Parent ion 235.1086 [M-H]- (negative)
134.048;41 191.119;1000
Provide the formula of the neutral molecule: C12H16N2O3. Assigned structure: CC(C)(C)CNC(=O)c1ccc(C(=O)O)cn1. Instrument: Orbitrap ID-X. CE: NCE 30%.
